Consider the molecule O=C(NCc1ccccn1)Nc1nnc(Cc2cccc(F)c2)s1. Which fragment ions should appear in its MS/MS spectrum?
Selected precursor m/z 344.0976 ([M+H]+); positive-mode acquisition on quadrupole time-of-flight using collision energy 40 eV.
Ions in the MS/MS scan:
- S, >30%: 92.050, 109.077, 135.056 [C7H7N2O+], 210.051 [C9H9FN3S+], 236.029 [C10H7FN3OS+]
- M, 5-30%: 109.046 [C7H6F+], 139.992 [C4H2N3OS+], 193.024 [C9H6FN2S+]
Collision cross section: 182.9
